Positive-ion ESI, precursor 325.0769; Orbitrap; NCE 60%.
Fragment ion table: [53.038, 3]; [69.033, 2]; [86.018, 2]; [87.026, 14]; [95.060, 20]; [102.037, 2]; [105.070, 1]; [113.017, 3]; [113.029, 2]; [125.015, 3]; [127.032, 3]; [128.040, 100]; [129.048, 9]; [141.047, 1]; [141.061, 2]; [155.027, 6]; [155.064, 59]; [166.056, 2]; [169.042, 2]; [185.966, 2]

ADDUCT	[M+H]+
NEUTRAL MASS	324.0699
PRECURSOR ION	C15H18ClN2O2S+
FRAGMENTS	155.064 C7H11N2S+, 155.027 C6H7N2OS+, 129.048 C5H9N2S+, 128.040 C5H8N2S+, 127.032 C5H7N2S+
DIAGNOSTIC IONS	125.015 = chlorobenzyl
FORMULA	C15H17ClN2O2S
RDBE	8
GROUPS	amide, benzene ring, thiazole, aryl chloride
SMILES	Cc1cc(Cl)ccc1OC(C)C(=O)Nc1nc(C)c(C)s1
